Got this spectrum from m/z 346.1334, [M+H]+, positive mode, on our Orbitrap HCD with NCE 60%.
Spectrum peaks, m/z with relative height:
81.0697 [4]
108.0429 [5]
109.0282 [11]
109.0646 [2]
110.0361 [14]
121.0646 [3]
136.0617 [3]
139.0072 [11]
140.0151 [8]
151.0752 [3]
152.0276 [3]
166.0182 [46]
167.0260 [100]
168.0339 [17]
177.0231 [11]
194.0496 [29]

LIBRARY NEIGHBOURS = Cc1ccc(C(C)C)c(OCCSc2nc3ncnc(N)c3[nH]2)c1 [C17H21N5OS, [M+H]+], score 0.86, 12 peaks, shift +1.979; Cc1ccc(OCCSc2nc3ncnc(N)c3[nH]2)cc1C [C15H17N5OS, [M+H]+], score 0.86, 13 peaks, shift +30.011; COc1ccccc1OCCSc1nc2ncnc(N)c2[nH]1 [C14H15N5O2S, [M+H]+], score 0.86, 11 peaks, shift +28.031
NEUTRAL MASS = 345.1259
CANDIDATE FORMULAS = C16H19N5O2S (+0.5 ppm), C16H16F5N3 (-0.9 ppm), C15H21ClFN3O3 (+1.7 ppm), C13H26ClFNO4P (-3.1 ppm), C18H20ClN3O2 (+5.0 ppm); 32 CHNOPSFCl formulas within 5 ppm
FORMULA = C16H19N5O2S
PRECURSOR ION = C16H20N5O2S+
SMILES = CCCOc1ccc(OCCSc2nc3ncnc(N)c3[nH]2)cc1
